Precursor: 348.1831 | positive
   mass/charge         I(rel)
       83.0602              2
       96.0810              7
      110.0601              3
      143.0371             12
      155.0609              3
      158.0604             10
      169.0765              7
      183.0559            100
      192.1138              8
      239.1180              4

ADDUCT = [M+H]+
CANDIDATE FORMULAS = C20H21N5O (+3.5 ppm), C16H27ClFN3O2 (-5.1 ppm), C12H25N7O3S (+5.4 ppm); 37 CHNOPSFCl formulas within 10 ppm
FORMULA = C20H21N5O
RDBE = 13
SMILES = Cc1cnn(C2CCCN(C(=O)c3cc4ccccc4n3CC#N)C2)c1
NAME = 2-{2-[3-(4-methyl-1H-pyrazol-1-yl)piperidine-1-carbonyl]-1H-indol-1-yl}acetonitrile
INSTRUMENT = Bruker timsTOF Pro 2
COLLISION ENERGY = 40 eV
CCS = 180.4
